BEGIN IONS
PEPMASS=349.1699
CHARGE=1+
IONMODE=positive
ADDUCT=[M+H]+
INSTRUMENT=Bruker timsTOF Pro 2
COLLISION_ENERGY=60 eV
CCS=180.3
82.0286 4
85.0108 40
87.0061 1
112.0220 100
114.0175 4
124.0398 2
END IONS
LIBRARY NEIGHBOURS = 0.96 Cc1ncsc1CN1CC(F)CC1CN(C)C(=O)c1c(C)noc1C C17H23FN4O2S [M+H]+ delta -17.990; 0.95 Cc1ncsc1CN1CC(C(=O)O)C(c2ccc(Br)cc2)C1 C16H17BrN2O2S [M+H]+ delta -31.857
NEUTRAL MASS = 348.1620
CANDIDATE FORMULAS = C17H30ClO3P (+1.5 ppm), C17H24N4O2S (+1.8 ppm), C22H21FN2O (-3.4 ppm), C18H25N2O3P (+6.7 ppm), C14H26Cl2N6 (+8.7 ppm); 58 CHNOPSFCl formulas within 10 ppm
FORMULA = C17H24N4O2S
SMILES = Cc1ncsc1CN(C)CC1CCN(C(=O)c2c(C)noc2C)C1
